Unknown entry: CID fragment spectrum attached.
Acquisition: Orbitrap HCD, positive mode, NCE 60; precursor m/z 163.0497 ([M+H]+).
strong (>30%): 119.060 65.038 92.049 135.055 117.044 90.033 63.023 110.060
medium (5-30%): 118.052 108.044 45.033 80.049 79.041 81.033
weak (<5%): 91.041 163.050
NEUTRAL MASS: 162.0429
FORMULA: C8H6N2O2
SMILES: C(=O)(O)c1cnc2[nH]ccc2c1
